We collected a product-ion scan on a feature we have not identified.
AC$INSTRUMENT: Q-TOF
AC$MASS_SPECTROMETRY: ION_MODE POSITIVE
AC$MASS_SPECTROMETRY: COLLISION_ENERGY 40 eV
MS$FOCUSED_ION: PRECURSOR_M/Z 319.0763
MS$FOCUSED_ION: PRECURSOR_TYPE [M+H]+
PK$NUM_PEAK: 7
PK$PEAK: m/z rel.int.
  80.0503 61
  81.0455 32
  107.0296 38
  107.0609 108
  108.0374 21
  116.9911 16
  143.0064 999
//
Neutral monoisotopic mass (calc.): 318.0684. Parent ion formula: C15H13ClFN4O+. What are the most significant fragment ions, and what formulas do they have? 143.0064 C7H5ClF+, 107.0609 C6H7N2+, 107.0296 C7H4F+. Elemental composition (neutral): C15H12ClFN4O. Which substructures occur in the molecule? benzene ring; pyrazole; aryl fluoride; aryl chloride. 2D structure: Fc1ccc(Cc2noc(C3(n4cccn4)CC3)n2)cc1Cl.
